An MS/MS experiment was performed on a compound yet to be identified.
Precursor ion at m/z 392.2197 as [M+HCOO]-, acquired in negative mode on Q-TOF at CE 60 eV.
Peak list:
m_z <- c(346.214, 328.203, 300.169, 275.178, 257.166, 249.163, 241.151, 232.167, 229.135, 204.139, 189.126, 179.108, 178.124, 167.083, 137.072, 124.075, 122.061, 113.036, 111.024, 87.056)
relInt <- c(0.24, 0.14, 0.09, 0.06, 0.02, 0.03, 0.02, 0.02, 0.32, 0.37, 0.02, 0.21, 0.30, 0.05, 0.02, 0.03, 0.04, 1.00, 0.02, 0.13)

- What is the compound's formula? C19H29N3O3
- Compound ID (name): 2-{[1-(adamantane-1-carbonyl)pyrrolidin-2-yl]formamido}propanamide
- What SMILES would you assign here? CC(NC(=O)C1CCCN1C(=O)C12CC3CC(CC(C3)C1)C2)C(N)=O
